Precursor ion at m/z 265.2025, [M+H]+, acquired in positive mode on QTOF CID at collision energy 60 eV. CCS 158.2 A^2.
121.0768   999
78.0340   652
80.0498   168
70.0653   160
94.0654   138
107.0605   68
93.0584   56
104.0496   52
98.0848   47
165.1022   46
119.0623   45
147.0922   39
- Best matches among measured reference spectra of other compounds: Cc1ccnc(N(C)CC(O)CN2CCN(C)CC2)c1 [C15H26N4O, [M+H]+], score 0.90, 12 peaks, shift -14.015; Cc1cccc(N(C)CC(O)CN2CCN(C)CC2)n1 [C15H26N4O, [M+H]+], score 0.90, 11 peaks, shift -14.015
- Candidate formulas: C14H24N4O (+0.8 ppm), C11H25FN4O2 (-3.5 ppm), C12H29N2O2P (-5.5 ppm); 6 CHNOPSFCl formulas within 10 ppm
- What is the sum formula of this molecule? C14H24N4O
- Elucidated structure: CN1CCN(CC(O)CN(C)c2ccccn2)CC1
